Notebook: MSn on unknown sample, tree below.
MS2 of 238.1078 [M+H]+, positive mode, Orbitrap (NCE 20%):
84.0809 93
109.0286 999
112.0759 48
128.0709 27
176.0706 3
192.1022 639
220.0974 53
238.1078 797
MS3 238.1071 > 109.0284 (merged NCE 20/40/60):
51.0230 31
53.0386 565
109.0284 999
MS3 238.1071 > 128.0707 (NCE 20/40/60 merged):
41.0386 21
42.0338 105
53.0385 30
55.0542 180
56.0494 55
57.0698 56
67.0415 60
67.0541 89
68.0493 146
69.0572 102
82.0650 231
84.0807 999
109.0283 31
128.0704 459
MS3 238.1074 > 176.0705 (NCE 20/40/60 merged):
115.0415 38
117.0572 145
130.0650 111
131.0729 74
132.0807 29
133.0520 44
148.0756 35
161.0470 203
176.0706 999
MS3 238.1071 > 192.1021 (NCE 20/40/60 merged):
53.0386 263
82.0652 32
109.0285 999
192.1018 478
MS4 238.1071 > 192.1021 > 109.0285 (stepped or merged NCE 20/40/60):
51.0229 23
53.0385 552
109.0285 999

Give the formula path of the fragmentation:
C12H16NO4+ -(C6H11NO2)-> C6H5O2+
C12H16NO4+ -(C6H6O2)-> C6H10NO2+
C12H16NO4+ -(C2H6O2)-> C10H10NO2+
C12H16NO4+ -(CH2O2)-> C11H14NO2+ -(C5H9N)-> C6H5O2+
{"formula": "C12H15NO4", "smiles": "Cc1ccc(C(=O)N2CCC(C)(C(=O)O)C2)o1"}
